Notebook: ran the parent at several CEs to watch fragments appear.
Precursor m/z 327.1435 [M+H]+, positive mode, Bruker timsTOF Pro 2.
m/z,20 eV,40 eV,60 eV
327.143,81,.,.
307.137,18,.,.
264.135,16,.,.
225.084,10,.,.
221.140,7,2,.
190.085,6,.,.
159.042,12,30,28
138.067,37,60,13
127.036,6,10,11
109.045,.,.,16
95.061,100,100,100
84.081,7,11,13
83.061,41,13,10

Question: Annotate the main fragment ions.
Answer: 307.137 C15H17F2N4O+; 159.042 C8H6F3+; 138.067 C6H8N3O+; 127.036 C7H5F2+; 109.045 C7H6F+; 95.061 C5H7N2+; 83.061 C4H7N2+
Question: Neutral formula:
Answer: C15H17F3N4O
Question: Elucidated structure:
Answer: CN(Cc1ccc(C(F)(F)F)cc1)C(=O)NCc1cnn(C)c1
